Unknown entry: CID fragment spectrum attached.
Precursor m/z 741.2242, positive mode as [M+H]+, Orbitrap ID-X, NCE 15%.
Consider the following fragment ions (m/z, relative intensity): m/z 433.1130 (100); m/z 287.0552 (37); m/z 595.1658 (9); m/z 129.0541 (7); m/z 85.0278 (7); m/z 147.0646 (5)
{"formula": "C33H40O19", "np_class": "Shikimates and Phenylpropanoids > Flavonoids", "smiles": "CC1OC(OCC2OC(Oc3c(-c4ccc(O)cc4)oc4cc(OC5OC(C)C(O)C(O)C5O)cc(O)c4c3=O)C(O)C(O)C2O)C(O)C(O)C1O", "name": "Robinin", "reported_from": "Melilotus officinalis, Phaseolus vulgaris and others"}
